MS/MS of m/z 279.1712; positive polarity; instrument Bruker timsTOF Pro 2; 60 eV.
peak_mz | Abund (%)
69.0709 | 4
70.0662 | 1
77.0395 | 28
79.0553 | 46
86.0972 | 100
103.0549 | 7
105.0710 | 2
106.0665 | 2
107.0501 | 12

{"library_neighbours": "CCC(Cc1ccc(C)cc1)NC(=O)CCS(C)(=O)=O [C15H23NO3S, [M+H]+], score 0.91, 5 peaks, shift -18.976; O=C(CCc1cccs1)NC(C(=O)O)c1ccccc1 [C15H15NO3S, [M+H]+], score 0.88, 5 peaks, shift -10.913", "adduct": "[M+H]+", "formula": "C15H22N2O3", "fragments": "86.0972 C5H12N+, 79.0553 C6H7+, 77.0395 C6H5+", "diagnostic_ions": "77.0395 = phenyl", "rdbe": "6", "smiles": "CCC(N)(CC)C(=O)NC(CC(=O)O)c1ccccc1"}
